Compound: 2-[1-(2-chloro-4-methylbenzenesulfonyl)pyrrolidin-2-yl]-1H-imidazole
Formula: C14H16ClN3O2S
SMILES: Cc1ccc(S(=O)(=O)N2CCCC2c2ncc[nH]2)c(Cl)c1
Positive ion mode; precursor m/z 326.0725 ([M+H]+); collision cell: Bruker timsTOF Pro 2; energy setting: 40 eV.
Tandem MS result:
**+++, 30-100%** 108.069 [C6H8N2+]	119.061	121.077 [C7H9N2+]	125.016	188.978 [C7H6ClO2S+]
**++, 5-30%** 81.046 [C4H5N2+]	82.054 [C4H6N2+]	95.061 [C5H7N2+]	106.054	107.061	109.076 [C6H9N2+]	141.011	153.022	258.036 [C11H13ClNO2S+]	326.075 [C14H17ClN3O2S+]
Ion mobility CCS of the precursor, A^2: 169.0
